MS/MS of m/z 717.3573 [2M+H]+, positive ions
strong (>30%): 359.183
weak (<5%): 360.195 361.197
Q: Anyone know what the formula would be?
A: C17H22N6O3
Q: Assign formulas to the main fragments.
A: 359.183 C17H23N6O3+
Q: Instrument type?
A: Bruker timsTOF Pro 2
Q: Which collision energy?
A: 20 eV
Q: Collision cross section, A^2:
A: 261.9
